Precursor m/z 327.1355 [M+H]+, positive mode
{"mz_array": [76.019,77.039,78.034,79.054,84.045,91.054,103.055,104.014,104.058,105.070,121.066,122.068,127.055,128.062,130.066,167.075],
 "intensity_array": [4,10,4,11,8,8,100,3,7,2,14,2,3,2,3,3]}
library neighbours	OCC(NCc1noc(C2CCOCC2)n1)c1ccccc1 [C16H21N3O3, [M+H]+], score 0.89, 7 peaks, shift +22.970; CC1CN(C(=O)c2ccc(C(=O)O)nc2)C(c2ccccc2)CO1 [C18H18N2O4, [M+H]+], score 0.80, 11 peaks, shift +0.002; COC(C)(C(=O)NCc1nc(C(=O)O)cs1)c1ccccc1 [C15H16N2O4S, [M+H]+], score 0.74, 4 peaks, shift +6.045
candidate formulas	C18H18N2O4 (+4.8 ppm), C10H19F5N2O4 (+5.3 ppm), C15H19F5O2 (-7.0 ppm), C14H20FN4O2P (-7.9 ppm), C12H19N6O3P (+8.0 ppm); 52 CHNOPSFCl formulas within 10 ppm
formula	C18H18N2O4
fragments	121.066 C8H9O+; 103.055 C8H7+; 91.054 C7H7+; 84.045 C4H6NO+; 79.054 C6H7+; 78.034 C5H4N+; 77.039 C6H5+; 76.019 C5H2N+
diagnostic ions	91.054 = benzyl/tropylium, 77.039 = phenyl
smiles	CC1CN(C(=O)c2ccc(C(=O)O)nc2)CC(c2ccccc2)O1
instrument	Bruker timsTOF Pro 2
collision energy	60 eV
ccs	179.9
